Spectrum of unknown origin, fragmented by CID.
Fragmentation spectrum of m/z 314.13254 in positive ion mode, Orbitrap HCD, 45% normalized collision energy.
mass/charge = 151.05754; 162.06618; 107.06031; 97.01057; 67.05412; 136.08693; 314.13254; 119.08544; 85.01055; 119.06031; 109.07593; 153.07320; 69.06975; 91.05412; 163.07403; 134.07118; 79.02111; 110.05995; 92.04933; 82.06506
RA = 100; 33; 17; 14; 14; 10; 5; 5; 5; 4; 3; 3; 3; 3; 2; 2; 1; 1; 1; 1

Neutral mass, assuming [M+H]+: 314.13254 - 1.0073 = 313.1253 Da.
Candidates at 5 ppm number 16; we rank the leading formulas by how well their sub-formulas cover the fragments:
C17H19N3OS +1.2 ppm, 100%
C14H20FN3O2S -2.4 ppm, 100%
C15H24NO2PS -4.1 ppm, 68%
C16H24ClNOS -4.6 ppm, 68%
Tied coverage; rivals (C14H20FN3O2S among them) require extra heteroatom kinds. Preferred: C17H19N3OS, +1.2 ppm, RDBE 10.
Which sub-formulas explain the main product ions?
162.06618 C8H8N3O+, loss of C9H12S
151.05754 C9H11S+, loss of C8H9N3O
136.08693 C7H10N3+, loss of C10H10OS
107.06031 C6H7N2+, loss of C11H13NOS
97.01057 C5H5S+, loss of C12H15N3O
85.01055 C4H5S+, loss of C13H15N3O
67.05412 C5H7+, loss of C12H13N3OS
Product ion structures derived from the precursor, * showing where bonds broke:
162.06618 *C(=O)N1CCc2ncncc2C1
151.05754 *C1(c2cccs2)CCCC1
136.08693 *N1CCc2ncncc2C1
85.01055 *c1cccs1
Result: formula C17H19N3OS, SMILES C1CCCC1(C(=O)N1CCc2ncncc2C1)c1cccs1
